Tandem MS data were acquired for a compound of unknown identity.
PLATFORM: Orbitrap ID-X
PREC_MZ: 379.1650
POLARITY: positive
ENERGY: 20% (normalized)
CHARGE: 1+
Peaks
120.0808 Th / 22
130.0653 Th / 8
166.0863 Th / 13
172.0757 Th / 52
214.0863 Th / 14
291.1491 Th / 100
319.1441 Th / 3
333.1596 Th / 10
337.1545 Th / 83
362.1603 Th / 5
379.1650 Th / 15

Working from [M+H]+: M = 379.1650 - 1.0073 = 378.1577 Da.
Entry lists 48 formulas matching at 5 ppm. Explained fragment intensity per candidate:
C22H22N2O4 -0.6 ppm, 98%
C17H23ClN6O2 +1.6 ppm, 98%
C15H19FN8O3 +3.5 ppm, 97%
Candidate C22H22N2O4 preferred (-0.6 ppm, RDBE 13); candidates such as C17H23ClN6O2 achieve the same coverage only with more heteroatom kinds.
The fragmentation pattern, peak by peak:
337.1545 C20H21N2O3+, loss of C2H2O
333.1596 C21H21N2O2+, loss of formic acid (or H2O + CO) (CH2O2)
291.1491 C19H19N2O+, loss of C3H4O3
214.0863 C13H12NO2+, loss of C9H11NO2
172.0757 C11H10NO+, loss of C11H13NO3
166.0863 C9H12NO2+, loss of C13H11NO2
120.0808 C8H10N+, loss of C14H13NO4; phenylalanine immonium
Fragments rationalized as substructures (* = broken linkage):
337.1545 *c1cn(CCC(=O)NC(Cc2ccccc2)C(=O)O)c2ccccc12
333.1596 *C(Cc1ccccc1)NC(=O)CCn1cc(C(C)=O)c2ccccc21
291.1491 *c1cn(CCC(=O)NC(*)Cc2ccccc2)c2ccccc12
214.0863 *C(=O)CCn1cc(C(C)=O)c2ccccc21
What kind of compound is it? Organic acids and derivatives > Carboxylic acids and derivatives > Amino acids, peptides, and analogues
Spectrum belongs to EiM08-13451 (C22H22N2O4); structure given as CC(=O)c1cn(CCC(=O)NC(Cc2ccccc2)C(=O)O)c2ccccc12.
